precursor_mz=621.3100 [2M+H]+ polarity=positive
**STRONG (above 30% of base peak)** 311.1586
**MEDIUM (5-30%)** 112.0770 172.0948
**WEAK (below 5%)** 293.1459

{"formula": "C13H21F3N2O3", "smiles": "CC(C)C(NC(=O)C1CCCCC(=O)N1)C(O)C(F)(F)F", "instrument": "Bruker timsTOF Pro 2", "collision_energy": "stepped 20/40/60 eV", "ccs": "237.4"}
